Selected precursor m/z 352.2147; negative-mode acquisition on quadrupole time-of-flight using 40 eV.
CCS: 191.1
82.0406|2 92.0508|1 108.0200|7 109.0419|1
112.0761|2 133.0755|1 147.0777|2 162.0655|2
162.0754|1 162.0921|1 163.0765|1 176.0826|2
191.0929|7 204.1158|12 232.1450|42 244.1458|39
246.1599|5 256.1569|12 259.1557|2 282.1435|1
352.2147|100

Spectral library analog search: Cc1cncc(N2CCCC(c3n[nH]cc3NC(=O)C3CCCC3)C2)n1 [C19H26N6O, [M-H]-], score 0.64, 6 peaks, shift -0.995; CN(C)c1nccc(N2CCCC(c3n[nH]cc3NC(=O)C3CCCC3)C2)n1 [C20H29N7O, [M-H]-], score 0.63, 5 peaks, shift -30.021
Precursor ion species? [M-H]-
Give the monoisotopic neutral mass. 353.2216
Formula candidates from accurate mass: C12H29ClFN9 (+0.4 ppm), C20H27N5O (+1.2 ppm), C20H35NS2 (+2.5 ppm), C18H32N3O2P (-3.5 ppm); 23 CHNOPSFCl formulas within 10 ppm
Identify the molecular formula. C20H27N5O
Label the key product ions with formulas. 256.1569 C14H18N5-; 244.1458 C14H18N3O-; 232.1450 C13H18N3O-
Compound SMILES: O=C(Nc1c[nH]nc1C1CCCN(Cc2ccccn2)C1)C1CCCC1
